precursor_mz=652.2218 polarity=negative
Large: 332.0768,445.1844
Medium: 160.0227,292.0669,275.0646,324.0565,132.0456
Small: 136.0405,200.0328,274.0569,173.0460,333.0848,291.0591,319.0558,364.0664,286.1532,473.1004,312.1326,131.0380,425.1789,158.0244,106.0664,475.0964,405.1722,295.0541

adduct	[M+HCOO]-
neutral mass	607.2229
formula	C32H32F3N5O2S
precursor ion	C33H33F3N5O4S-
smiles	FC(F)(F)c1cc(NC(=O)c2ccc(C)c(NC(=O)c3cncc(-c4cccs4)c3)c2)ccc1CN1CCN(CC)CC1
name	ALW-II-41-27
instrument	Orbitrap ID-X
collision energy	60% (normalized)
